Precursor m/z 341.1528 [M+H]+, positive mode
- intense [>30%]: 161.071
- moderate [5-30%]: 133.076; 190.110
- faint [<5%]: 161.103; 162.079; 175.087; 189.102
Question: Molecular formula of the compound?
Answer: C16H24N2O4S
Question: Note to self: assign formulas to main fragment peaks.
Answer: 190.110 C11H14N2O+, 161.071 C9H9N2O+, 133.076 C8H9N2+
Question: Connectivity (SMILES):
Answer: C1Cc2cc(NS(=O)(=O)CCOC(C)C)ccc2N(CC)C1=O
Question: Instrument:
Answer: Orbitrap ID-X
Question: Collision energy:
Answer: NCE 60
